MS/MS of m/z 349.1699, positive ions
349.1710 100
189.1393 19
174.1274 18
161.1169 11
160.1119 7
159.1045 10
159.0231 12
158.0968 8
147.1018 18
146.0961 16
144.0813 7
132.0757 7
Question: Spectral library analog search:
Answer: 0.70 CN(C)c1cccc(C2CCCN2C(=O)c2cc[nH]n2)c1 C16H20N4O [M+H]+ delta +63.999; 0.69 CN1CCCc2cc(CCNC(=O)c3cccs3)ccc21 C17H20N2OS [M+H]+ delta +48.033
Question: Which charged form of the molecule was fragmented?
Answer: [M+H]+
Question: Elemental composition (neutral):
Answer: C17H24N4O2S
Question: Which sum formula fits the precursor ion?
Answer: C17H25N4O2S+
Question: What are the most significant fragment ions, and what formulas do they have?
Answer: 189.1393 C12H17N2+; 174.1274 C12H16N+; 146.0961 C10H12N+
Question: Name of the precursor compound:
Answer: 3-{1-[(1,4-dimethyl-1H-pyrazol-5-yl)sulfonyl]pyrrolidin-2-yl}-N,N-dimethylaniline
Question: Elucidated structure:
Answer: N1(S(=O)(=O)c2c(C)cnn2C)CCCC1c1cccc(N(C)C)c1
Question: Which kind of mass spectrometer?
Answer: Bruker timsTOF Pro 2
Question: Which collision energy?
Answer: 20/40/60 eV combined
Question: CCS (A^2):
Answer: 173.2
